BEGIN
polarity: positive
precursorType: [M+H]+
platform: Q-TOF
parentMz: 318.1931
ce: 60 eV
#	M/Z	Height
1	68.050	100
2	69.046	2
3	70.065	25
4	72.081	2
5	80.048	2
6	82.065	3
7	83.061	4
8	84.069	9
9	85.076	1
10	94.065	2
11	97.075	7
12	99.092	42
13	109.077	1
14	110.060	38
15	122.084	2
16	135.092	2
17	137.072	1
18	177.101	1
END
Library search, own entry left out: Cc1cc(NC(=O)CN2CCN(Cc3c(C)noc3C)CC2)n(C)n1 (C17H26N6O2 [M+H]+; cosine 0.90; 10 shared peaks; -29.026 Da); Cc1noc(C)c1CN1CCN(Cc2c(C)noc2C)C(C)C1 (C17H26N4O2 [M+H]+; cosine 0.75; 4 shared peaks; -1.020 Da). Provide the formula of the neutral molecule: C16H23N5O2. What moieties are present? tertiary amine, piperazine. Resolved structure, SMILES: C1CN(Cc2c(C)noc2C)CCN1Cc1nnc(C2CC2)o1.
